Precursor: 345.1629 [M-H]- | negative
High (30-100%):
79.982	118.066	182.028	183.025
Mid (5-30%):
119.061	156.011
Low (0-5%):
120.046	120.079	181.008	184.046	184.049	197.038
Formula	C19H26N2O2S
Fragments	182.028 C8H8NO2S-; 118.066 C8H8N-; 79.982 H2NO2S-
Groups	secondary amine; sulfonamide; benzene ring
Smiles	c1cc(C(C)(C)C)ccc1CNC(C)c1cccc(S(N)(=O)=O)c1
Name	3-(1-{[(4-tert-butylphenyl)methyl]amino}ethyl)benzene-1-sulfonamide
Instrument	Bruker timsTOF Pro 2
Collision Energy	60 eV
Ccs	190.0
